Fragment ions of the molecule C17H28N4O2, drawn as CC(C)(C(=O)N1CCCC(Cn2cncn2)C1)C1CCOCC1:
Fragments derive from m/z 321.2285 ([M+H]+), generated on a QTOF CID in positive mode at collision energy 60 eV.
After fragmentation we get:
- S (30-100%): 81.070 83.086 109.102
- M (5-30%): 67.055 71.050 79.055 83.050 97.102 98.097 107.086 127.112
- W (0-5%): 69.071 85.065 91.055
